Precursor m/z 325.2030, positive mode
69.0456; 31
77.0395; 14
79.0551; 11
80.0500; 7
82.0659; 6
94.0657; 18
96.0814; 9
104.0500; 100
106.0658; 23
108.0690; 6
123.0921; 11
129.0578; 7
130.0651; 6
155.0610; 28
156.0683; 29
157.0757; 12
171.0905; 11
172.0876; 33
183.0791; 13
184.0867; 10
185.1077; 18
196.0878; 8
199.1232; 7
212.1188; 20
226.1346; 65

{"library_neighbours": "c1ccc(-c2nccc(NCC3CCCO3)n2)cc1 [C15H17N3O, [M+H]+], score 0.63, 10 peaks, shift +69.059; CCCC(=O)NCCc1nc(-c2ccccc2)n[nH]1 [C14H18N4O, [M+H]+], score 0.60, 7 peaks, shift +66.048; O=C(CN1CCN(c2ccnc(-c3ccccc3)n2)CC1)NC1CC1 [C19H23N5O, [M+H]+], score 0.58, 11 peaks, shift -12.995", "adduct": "[M+H]+", "candidate_formulas": "C19H24N4O (+2.2 ppm), C15H29FO6 (+2.8 ppm), C16H34ClO2P (-8.5 ppm); 24 CHNOPSFCl formulas within 10 ppm", "formula": "C19H24N4O", "fragments": "226.1346 C14H16N3+, 172.0876 C10H10N3+, 156.0683 C10H8N2+", "name": "(2S)-3-methyl-2-[(2-phenylpyrimidin-4-yl)amino]-1-(pyrrolidin-1-yl)butan-1-one", "smiles": "CC(C)C(Nc1ccnc(-c2ccccc2)n1)C(=O)N1CCCC1", "instrument": "Bruker timsTOF Pro 2", "collision_energy": "60 eV", "ccs": "185.5"}
